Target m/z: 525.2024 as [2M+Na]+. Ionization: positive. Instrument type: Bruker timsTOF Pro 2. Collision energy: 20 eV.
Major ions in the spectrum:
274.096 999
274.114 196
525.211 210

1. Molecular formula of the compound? C15H13N3O
2. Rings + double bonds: 11
